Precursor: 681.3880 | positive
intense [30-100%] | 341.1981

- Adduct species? [2M+H]+
- Suggest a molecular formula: C19H24N4O2
- MS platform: Bruker timsTOF Pro 2
- Energy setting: 40 eV
- CCS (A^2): 250.8
